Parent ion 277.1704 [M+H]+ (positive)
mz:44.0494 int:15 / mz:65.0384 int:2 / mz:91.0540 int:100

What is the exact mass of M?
276.1626
What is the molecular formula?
C19H20N2
Assign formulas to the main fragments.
91.0540 C7H7+; 44.0494 C2H6N+
Translate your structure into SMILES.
CN1CCc2c(c3ccccc3n2Cc2ccccc2)C1
What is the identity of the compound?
Mebhydrolin
Instrument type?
Orbitrap ID-X
CE:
60% (normalized)
